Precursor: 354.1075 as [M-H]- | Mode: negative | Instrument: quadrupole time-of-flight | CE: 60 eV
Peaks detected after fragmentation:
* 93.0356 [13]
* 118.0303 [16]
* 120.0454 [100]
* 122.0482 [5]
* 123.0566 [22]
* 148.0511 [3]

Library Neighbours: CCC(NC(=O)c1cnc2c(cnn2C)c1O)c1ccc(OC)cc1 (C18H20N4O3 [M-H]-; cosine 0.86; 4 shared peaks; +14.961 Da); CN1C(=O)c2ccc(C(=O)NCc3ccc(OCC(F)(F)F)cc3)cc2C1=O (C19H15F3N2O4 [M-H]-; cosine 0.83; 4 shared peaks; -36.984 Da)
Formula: C16H16F3N3O3
Precursor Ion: C16H15F3N3O3-
Fragments: 123.0566 C6H7N2O-, 122.0482 C6H6N2O-, 120.0454 C7H6NO-, 118.0303 C7H4NO-
Smiles: C(=O)(NCc1ccc(OCC(F)(F)F)cc1)c1nc(C)c(C)[nH]c1=O
